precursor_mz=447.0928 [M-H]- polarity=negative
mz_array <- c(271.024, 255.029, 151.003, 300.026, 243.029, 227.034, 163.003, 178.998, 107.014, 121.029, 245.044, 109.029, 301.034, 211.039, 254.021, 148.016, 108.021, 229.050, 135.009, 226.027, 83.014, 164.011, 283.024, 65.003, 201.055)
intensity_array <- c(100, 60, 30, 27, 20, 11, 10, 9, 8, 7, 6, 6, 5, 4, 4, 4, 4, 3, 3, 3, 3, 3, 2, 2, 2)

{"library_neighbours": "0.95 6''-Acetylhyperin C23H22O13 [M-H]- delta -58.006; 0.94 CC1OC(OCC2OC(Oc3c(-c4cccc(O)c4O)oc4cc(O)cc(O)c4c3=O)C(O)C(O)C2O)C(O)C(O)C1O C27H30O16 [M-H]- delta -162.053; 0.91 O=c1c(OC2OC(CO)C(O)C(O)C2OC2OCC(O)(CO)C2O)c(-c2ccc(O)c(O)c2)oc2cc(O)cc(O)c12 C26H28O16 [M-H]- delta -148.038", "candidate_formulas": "C21H20O11 (-1.1 ppm), C9H19F6N8O2PS (+1.6 ppm), C18H12N10O5 (+1.9 ppm), C14H26ClN2O10P (-2.9 ppm); 173 CHNOPSFCl formulas within 5 ppm", "formula": "C21H20O11", "fragments": "300.026 C15H8O7-, 271.024 C14H7O6-, 255.029 C14H7O5-, 245.044 C13H9O5-, 243.029 C13H7O5-, 163.003 C8H3O4-, 151.003 C7H3O4-, 107.014 C6H3O2-", "diagnostic_ions": "151.003 = flavonoid A-ring RDA ion (1,3A-)", "class": "Flavonoid glycosides", "np_class": "Shikimates and Phenylpropanoids / Flavonoids / Flavonols", "smiles": "CC1OC(Oc2c(-c3ccc(O)c(O)c3)oc3cc(O)cc(O)c3c2=O)C(O)C(O)C1O", "name": "quercitrin", "instrument": "Orbitrap ID-X", "collision_energy": "NCE 60"}
